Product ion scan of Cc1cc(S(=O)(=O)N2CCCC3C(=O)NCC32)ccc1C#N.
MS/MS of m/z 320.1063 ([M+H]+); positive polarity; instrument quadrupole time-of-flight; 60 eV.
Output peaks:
peaks <- data.frame(x = c(69.0586, 82.0301, 96.0804, 110.0608, 110.0641, 116.0523),
  rel = c(0.28, 0.27, 0.61, 0.29, 1.00, 0.63),
  label = c("C4H7N+", "C4H4NO+", "C6H10N+", "C6H8NO+", NA, "C5H10NS+"))
Ion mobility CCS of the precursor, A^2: 254.8
